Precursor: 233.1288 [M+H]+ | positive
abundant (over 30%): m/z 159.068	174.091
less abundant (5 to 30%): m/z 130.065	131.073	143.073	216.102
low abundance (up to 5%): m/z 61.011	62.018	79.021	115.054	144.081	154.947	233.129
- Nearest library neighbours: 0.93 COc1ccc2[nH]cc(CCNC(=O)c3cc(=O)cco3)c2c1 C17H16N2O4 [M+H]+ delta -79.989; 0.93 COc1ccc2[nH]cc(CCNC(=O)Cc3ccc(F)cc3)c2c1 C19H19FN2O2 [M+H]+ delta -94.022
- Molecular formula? C13H16N2O2
- Which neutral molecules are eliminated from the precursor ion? H3N (ammonia) to 216.102
- Which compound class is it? Organoheterocyclic compounds > Indoles and derivatives > Indoles
- Natural-product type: Alkaloids / Tryptophan alkaloids / Simple indole alkaloids
- Write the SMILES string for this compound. COc1ccc2[nH]cc(CCNC(C)=O)c2c1
- Proposed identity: Melatonin
- Which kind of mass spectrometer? Orbitrap ID-X
- Energy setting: stepped or merged NCE 15/20/60
